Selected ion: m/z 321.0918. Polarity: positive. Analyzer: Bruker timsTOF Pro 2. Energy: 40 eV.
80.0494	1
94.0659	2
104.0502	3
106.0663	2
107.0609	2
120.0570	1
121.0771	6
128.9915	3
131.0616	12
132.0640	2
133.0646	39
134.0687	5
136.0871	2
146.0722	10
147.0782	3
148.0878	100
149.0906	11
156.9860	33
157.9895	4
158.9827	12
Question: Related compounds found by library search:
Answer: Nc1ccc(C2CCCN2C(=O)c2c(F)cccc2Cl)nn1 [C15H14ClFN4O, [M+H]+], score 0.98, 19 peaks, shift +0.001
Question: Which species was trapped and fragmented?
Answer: [M+H]+
Question: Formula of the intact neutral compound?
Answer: C15H14ClFN4O
Question: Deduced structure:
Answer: Nc1ccc(C2CCCN2C(=O)c2ccc(F)cc2Cl)nn1
